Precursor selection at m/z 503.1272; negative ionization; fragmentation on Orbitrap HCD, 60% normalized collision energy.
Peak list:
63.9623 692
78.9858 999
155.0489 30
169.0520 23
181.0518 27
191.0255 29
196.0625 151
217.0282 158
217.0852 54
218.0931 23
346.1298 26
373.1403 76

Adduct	[M-H]-
Candidate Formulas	C22H25ClN6O4S (-0.3 ppm), C27H27ClF2O3S (+1.4 ppm), C15H28ClF3N2O11 (+2.2 ppm); 256 CHNOPSFCl formulas within 5 ppm
Formula	C22H25ClN6O4S
Smiles	c1(OC)cc(N2CCOCC2)ccc1Nc1ncc(Cl)c(Nc2ccccc2NS(C)(=O)=O)n1
